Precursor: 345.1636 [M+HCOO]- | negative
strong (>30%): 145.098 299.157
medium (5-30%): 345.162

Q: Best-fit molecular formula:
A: C15H22F2N2O2
Q: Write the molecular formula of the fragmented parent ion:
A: C16H23F2N2O4-
Q: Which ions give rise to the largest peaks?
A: 299.157 C15H21F2N2O2-, 145.098 C6H13N2O2-
Q: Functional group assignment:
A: alcohol, urea, benzene ring, aryl fluoride
Q: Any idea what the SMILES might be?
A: CC(CNC(=O)NC(C)C(C)CO)c1ccc(F)c(F)c1
Q: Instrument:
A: Bruker timsTOF Pro 2
Q: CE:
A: 20 eV
Q: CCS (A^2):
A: 180.1
